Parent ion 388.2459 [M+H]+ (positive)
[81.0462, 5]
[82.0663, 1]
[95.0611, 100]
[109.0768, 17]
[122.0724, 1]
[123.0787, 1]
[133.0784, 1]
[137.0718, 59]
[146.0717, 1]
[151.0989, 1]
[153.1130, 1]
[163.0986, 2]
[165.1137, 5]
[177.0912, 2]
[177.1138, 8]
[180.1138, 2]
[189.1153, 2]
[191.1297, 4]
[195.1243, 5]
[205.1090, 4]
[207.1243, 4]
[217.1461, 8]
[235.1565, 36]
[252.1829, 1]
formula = C19H29N7O2
groups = amide; alcohol; pyrrolidine; imidazole; pyrimidine
smiles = CCN(C)c1cc(N2CC(O)CC2CNC(=O)CCc2nccn2C)ncn1
instrument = Bruker timsTOF Pro 2
collision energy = 60 eV
ccs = 199.6
